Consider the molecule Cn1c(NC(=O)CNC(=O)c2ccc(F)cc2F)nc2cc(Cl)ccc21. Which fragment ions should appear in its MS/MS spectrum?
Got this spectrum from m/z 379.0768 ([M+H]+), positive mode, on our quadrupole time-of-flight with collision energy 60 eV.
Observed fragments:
strong:
141.0151 [C7H3F2O+], 167.0250, 182.0484 [C8H9ClN3+]
medium:
113.0205 [C6H3F2+], 146.0716 [C8H8N3+], 147.0795, 194.0479 [C9H9ClN3+]
weak:
114.0114, 153.0217, 165.0210
